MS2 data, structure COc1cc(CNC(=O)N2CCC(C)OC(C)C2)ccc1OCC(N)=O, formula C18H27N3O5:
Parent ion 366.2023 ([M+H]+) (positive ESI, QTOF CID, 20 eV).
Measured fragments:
S, >30%:
130.123 [C7H16NO+], 156.103 [C8H14NO2+], 194.082 [C10H12NO3+]
M, 5-30%:
88.076 [C4H10NO+], 114.056 [C5H8NO2+], 137.061 [C8H9O2+], 185.129 [C9H17N2O2+], 366.204 [C18H28N3O5+]
